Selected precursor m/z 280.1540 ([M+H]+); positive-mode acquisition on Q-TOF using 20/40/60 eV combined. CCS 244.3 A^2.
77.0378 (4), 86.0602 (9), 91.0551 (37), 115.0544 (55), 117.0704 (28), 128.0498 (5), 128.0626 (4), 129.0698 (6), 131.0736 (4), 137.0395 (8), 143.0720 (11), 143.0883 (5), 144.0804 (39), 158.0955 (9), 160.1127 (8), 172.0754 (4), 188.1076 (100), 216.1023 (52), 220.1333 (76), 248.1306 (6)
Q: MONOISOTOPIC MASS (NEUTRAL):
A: 279.1471
Q: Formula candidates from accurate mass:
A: C15H21NO4 (-1.2 ppm), C16H22FNS (+3.7 ppm), C8H18FN7O3 (+4.3 ppm), C13H20F3NO2 (+7.6 ppm), C13H26FNS2 (-8.4 ppm); 13 CHNOPSFCl formulas within 10 ppm
Q: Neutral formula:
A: C15H21NO4
Q: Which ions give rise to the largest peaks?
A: 220.1333 C13H18NO2+, 216.1023 C13H14NO2+, 188.1076 C12H14NO+, 144.0804 C10H10N+, 143.0720 C7H11O3+, 117.0704 C9H9+, 115.0544 C9H7+, 91.0551 C7H7+
Q: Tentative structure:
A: COC(OC)C(=O)N1CCOC(C)(c2ccccc2)C1
Q: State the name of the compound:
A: 2,2-dimethoxy-1-(2-methyl-2-phenylmorpholin-4-yl)ethan-1-one
